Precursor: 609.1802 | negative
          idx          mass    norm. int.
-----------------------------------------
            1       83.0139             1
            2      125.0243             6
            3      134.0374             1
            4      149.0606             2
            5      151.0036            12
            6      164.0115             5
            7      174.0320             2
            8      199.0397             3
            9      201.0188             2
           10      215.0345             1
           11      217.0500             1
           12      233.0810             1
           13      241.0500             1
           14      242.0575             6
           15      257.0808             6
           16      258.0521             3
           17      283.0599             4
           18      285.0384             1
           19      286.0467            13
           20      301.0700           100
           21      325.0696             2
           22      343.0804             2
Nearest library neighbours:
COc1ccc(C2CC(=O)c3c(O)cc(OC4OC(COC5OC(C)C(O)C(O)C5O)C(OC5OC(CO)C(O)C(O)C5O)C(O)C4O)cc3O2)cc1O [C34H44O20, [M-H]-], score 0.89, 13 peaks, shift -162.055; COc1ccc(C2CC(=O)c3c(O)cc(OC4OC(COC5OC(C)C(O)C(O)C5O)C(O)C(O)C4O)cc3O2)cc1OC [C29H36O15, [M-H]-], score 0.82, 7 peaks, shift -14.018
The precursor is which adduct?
[M-H]-
Theoretical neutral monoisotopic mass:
610.1898
Candidate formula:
C28H34O15
Name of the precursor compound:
Neohesperidin
Annotated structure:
COc1ccc(C2CC(=O)c3c(O)cc(OC4OC(CO)C(O)C(O)C4OC4OC(C)C(O)C(O)C4O)cc3O2)cc1O
Most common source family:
Rutaceae
Which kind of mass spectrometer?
Orbitrap ID-X
Which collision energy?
NCE 45%
